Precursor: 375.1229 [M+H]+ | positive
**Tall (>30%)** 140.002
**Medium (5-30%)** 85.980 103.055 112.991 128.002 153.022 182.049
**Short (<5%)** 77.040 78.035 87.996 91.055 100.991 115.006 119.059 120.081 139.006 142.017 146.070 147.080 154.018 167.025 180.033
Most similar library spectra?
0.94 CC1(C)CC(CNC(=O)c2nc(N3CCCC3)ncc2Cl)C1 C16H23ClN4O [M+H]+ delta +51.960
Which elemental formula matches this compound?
C18H19ClN4O3
Main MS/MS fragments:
182.049 C8H9ClN3+; 153.022 C7H6ClN2+; 140.002 C5H3ClN3+; 128.002 C4H3ClN3+; 112.991 C4H2ClN2+; 103.055 C8H7+; 77.040 C6H5+
What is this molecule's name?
2-{3-[5-chloro-2-(pyrrolidin-1-yl)pyrimidine-4-amido]phenyl}propanoic acid
SMILES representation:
CC(C(=O)O)c1cccc(NC(=O)c2nc(N3CCCC3)ncc2Cl)c1
Instrument:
Bruker timsTOF Pro 2
Energy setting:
60 eV
Collision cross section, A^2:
179.8
